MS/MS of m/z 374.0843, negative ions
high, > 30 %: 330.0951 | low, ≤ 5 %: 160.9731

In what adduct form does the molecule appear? [M-H]-
Chemical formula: C14H21N3O5S2
What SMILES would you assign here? CCNC(=O)CN1CCN(S(=O)(=O)c2cc(C(=O)O)sc2C)CC1
MS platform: Orbitrap ID-X
CE: 15% (normalized)
